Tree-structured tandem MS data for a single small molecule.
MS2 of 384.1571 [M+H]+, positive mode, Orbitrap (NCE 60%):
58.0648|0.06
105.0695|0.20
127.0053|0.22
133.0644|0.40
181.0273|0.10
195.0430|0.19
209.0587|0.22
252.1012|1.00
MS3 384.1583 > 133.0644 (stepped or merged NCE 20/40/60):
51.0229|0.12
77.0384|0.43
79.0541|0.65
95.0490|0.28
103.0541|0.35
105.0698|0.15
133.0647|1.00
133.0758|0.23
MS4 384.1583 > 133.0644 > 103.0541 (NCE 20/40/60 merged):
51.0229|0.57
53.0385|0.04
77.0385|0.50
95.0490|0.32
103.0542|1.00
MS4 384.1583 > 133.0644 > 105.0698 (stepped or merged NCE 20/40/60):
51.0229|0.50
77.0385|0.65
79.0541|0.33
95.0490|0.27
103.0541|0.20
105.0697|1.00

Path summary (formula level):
C20H23ClN5O+ -(C11H14ClN5)-> C9H9O+ -(CH2O)-> C8H7+
C20H23ClN5O+ -(C11H14ClN5)-> C9H9O+ -(CO)-> C8H9+
Write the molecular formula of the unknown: C20H22ClN5O. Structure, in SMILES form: C1CCN(C(=O)CCc2ccccc2)CCN1c1nnc2ccc(Cl)cn12. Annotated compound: 1-(4-{6-CHLORO-[1,2,4]TRIAZOLO[4,3-A]PYRIDIN-3-YL}-1,4-DIAZEPAN-1-YL)-3-PHENYLPROPAN-1-ONE.
